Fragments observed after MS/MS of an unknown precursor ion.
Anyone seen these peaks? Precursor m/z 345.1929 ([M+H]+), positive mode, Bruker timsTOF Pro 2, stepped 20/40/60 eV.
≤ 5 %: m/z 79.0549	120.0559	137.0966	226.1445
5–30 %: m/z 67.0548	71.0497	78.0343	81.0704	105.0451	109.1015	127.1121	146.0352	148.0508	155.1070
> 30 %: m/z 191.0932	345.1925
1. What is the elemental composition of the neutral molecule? C18H24N4O3
2. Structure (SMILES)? CC(C)C1OCCCC1C(=O)N(C)Cc1nc(-c2cccnc2)no1
3. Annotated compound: rac-(2R,3R)-N-methyl-2-(propan-2-yl)-N-{[3-(pyridin-3-yl)-1,2,4-oxadiazol-5-yl]methyl}oxane-3-carboxamide
